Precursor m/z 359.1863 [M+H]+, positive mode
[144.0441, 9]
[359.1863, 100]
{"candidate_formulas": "C22H22N4O (-0.9 ppm), C9H21F3N10O2 (-3.0 ppm), C11H25ClF2N8O (-4.9 ppm); 30 CHNOPSFCl formulas within 5 ppm", "formula": "C22H22N4O", "fragments": "144.0441 C9H6NO+", "smiles": "Cc1cc(C#N)ccc1C(=O)N1CCC(Cc2nc3ccccc3[nH]2)CC1", "name": "4-{4-[(1H-1,3-benzodiazol-2-yl)methyl]piperidine-1-carbonyl}-3-methylbenzonitrile", "instrument": "Orbitrap ID-X", "collision_energy": "20% (normalized)"}
